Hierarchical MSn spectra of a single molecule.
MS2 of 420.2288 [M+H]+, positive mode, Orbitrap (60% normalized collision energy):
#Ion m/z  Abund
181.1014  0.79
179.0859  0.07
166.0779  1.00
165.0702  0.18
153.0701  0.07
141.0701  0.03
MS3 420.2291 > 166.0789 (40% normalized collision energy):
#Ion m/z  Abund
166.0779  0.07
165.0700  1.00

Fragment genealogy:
C25H30N3O3+ -(C12H20N3O3)-> C13H10+
1. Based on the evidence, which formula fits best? C25H29N3O3
2. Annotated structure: c1(C)c(COc2ccc(CNCCNC(C)=O)c(OC)n2)cccc1-c1ccccc1
